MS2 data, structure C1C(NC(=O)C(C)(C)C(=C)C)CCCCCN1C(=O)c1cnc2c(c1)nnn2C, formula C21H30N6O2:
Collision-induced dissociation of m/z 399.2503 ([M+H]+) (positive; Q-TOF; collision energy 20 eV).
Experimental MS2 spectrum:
	161.047:0.20 <C7H5N4O+>
	272.152:0.08 <C14H18N5O+>
	315.157:1.00 <C15H19N6O2+>
	399.251:0.07 <C21H31N6O2+>
CCS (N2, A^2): 204.9
